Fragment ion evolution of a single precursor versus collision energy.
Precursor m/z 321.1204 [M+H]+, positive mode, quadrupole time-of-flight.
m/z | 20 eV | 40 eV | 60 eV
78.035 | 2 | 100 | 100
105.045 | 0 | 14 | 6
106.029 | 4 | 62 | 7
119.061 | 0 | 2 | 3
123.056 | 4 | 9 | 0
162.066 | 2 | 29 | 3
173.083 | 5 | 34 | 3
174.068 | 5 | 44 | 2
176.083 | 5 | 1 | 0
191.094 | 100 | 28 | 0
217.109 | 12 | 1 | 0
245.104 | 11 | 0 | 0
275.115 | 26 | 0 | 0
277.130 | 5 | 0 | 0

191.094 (C9H11N4O+) is most intense at low collision energy but is overtaken by 78.035 (C5H4N+) at high collision energy.
{"fragments": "275.115 C13H15N4O3+; 245.104 C12H13N4O2+; 217.109 C11H13N4O+; 191.094 C9H11N4O+; 174.068 C9H8N3O+; 173.083 C9H9N4+; 162.066 C8H8N3O+; 106.029 C6H4NO+", "formula": "C14H16N4O5", "smiles": "c1(-c2nc(CCNC(=O)C(C)(OC)C(=O)O)no2)ccccn1"}
